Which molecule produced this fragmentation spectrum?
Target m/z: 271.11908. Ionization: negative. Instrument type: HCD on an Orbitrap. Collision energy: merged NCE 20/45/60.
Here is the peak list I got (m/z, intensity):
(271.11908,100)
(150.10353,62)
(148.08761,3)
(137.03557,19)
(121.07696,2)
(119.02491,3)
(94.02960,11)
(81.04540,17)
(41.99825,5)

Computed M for [M-H]-: 271.11908 + 1.0073 = 272.1264
11 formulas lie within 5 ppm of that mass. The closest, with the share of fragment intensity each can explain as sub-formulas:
C9H17ClN8 -0.4 ppm, 81%
C14H16N4O2 -3.6 ppm, 100%
C6H18ClFN8O -4.6 ppm, 74%
Anyone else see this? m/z 41.99825 fits CNO- from C14H16N4O2 but nothing from C9H17ClN8.
Highest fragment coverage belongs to C14H16N4O2, which deviates by -3.6 ppm and has RDBE 9.
Main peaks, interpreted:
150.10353 C8H12N3-, loss of C6H3NO2
148.08761 C8H10N3-, loss of C6H5NO2
137.03557 C6H5N2O2-, loss of C8H10N2
94.02960 C5H4NO-, loss of C9H11N3O
81.04540 C4H5N2-, loss of C10H10N2O2
41.99825 CNO-, loss of C13H15N3O; cyanate
Observed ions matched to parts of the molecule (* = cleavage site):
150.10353 *N1CCCC(c2ccn[nH]2)C1
148.08761 *N1CCCC(c2ccn[nH]2)C1
137.03557 *N(*)C(=O)c1ccc[nH]c1=O
94.02960 *c1ccc[nH]c1=O
Taken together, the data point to O=C(c1ccc[nH]c1=O)N1CCCC(c2ccn[nH]2)C1 (C14H16N4O2).
